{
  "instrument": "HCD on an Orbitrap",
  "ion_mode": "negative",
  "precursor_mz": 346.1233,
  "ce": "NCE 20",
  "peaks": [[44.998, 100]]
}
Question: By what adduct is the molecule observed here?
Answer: [M+HCOO]-
Question: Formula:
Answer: C16H19N3OS
Question: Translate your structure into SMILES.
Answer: O=C(NCc1ccnc(-c2ccsc2)c1)NC1CCCC1
